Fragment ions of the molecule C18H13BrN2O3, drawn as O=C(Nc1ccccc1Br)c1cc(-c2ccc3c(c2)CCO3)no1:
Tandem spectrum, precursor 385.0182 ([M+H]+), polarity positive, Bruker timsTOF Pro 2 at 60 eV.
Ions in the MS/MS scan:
m/e	intensity	label
91.042	153	C6H5N+
91.055	175	C7H7+
103.055	255	C8H7+
119.050	245	C8H7O+
131.050	485
146.061	141	C9H8NO+
158.061	999	C10H8NO+
222.092	144
Ion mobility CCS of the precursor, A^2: 186.3
